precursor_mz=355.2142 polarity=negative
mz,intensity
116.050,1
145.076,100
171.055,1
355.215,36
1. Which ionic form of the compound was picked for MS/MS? [M-H]-
2. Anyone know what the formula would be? C20H28N4O2
3. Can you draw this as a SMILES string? O=C(NCc1cc2ccccc2[nH]1)NC1CCN(C2CCCC2O)CC1
4. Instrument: Bruker timsTOF Pro 2
5. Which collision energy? 20 eV
6. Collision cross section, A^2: 183.3
